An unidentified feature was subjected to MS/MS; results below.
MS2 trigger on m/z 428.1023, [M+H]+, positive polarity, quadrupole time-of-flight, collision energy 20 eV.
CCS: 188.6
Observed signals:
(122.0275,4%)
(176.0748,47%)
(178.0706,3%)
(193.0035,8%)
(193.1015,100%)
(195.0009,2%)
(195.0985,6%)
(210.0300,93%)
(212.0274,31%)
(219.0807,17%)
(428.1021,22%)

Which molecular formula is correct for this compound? C16H21ClF3N3O3S
Annotation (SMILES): CCS(=O)(=O)N1CCC(NC(=O)NCc2ccc(C(F)(F)F)cc2Cl)CC1
